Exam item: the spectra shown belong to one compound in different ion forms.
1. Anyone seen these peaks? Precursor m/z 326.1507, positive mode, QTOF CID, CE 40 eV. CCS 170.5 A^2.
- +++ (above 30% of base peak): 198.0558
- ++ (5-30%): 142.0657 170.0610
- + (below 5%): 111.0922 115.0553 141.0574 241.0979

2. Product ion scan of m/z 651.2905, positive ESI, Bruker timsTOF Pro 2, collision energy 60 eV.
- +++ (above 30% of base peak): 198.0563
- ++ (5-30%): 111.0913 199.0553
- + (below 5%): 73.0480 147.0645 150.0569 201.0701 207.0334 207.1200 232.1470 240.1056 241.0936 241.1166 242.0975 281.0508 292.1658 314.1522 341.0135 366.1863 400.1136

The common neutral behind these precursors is 325.1434 from 326.1507 as [M+H]+; 325.1416 from 651.2905 as [2M+H]+.
Top-ranked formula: C18H19N3O3. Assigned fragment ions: from the [M+H]+ precursor, 241.0979 C14H13N2O2+; 198.0558 C12H8NO2+; 170.0610 C11H8NO+; 142.0657 C10H8N+; 141.0574 C10H7N+. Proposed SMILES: CC1CC(=O)NCCN1C(=O)c1ccc(Oc2cccnc2)cc1.
